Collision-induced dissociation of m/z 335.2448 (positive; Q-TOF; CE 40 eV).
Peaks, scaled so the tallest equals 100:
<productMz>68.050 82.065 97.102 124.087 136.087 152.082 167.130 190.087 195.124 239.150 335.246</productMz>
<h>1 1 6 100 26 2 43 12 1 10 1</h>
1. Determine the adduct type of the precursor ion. [M+H]+
2. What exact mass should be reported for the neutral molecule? 334.2369
3. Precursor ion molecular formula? C18H31N4O2+
4. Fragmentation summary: 239.150 C11H19N4O2+; 167.130 C8H15N4+; 136.087 C7H10N3+; 124.087 C6H10N3+; 97.102 C7H13+
5. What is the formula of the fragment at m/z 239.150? C11H19N4O2+
6. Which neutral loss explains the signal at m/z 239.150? C7H12
7. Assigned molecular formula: C18H30N4O2
8. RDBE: 6
9. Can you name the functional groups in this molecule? amide
10. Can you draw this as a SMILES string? CC(OC1CCCCCC1)C(=O)N(C)Cc1nnc(C2CC2)n1C
